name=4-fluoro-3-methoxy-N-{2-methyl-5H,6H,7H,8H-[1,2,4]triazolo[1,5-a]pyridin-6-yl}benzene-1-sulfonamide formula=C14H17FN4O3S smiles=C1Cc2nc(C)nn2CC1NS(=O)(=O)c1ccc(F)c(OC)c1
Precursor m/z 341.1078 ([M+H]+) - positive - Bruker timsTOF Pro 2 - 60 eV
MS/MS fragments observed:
pk 136.087 22 [C7H10N3+] | pk 134.072 16 [C7H8N3+] | pk 125.040 21 [C7H6FO+] | pk 124.087 51 [C6H10N3+] | pk 110.072 100 [C5H8N3+] | pk 110.016 22 | pk 97.064 99 | pk 95.030 32 [C6H4F+]
